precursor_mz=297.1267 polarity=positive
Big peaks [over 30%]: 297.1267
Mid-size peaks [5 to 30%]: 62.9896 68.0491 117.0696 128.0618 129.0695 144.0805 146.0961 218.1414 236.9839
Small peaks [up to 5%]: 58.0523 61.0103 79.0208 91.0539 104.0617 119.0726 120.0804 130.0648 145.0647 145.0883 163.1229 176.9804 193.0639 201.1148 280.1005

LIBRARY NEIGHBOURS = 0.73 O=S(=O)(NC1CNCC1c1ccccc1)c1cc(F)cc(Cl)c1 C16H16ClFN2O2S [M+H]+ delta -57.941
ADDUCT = [M+H]+
NEUTRAL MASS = 296.1195
FORMULA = C14H20N2O3S
RDBE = 6
SMILES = O=S(C)(=O)C(C)C(=O)N1CC(N)C(c2ccccc2)C1
INSTRUMENT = Orbitrap ID-X
COLLISION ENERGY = stepped or merged NCE 15/20/30/60
